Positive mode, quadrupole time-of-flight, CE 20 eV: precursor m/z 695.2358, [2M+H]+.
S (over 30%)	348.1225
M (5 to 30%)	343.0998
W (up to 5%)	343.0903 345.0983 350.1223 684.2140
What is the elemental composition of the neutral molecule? C16H17F4NO3
